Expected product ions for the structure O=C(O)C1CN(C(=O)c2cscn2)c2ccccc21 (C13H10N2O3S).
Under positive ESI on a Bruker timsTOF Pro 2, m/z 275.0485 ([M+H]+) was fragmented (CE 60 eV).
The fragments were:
HIGH: 83.991 [C3H2NS+], 111.986 [C4H2NOS+] | MID: 91.055 [C7H7+], 118.066 [C8H8N+] | LOW: 117.057
